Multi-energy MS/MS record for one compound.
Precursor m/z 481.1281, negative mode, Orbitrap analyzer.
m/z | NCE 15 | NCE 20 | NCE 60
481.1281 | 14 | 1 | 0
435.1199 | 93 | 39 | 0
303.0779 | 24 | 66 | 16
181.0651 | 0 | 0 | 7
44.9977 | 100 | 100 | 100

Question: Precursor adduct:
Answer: [M+HCOO]-
Question: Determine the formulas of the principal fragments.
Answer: 435.1199 C22H24ClO7-; 303.0779 C17H16ClO3-
Question: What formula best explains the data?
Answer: C22H25ClO7
Question: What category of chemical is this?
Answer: Diphenylmethanes
Question: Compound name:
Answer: Ertugliflozin
Question: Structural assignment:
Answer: CCOc1ccc(Cc2cc(C34OCC(CO)(O3)C(O)C(O)C4O)ccc2Cl)cc1
